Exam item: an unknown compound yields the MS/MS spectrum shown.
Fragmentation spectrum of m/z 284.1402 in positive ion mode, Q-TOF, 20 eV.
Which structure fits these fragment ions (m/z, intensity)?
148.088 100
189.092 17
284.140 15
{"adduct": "[M+H]+", "formula": "C16H17N3O2", "smiles": "c1cnc(N2CCCC2c2ccc3c(c2)OCCO3)nc1", "name": "2-[2-(2,3-dihydro-1,4-benzodioxin-6-yl)pyrrolidin-1-yl]pyrimidine"}
